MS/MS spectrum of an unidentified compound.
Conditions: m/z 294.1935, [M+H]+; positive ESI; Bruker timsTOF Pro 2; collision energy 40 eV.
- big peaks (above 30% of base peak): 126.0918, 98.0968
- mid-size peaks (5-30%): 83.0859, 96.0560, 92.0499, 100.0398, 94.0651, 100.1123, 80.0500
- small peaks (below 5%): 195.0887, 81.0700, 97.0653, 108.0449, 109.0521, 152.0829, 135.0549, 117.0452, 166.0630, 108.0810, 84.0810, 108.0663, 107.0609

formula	C14H23N5O2
groups	methoxy, urea, piperidine, pyrrolidine
smiles	C(=O)(N1CC(OC)C(c2c[nH]nn2)C1)N1CCCCC1C
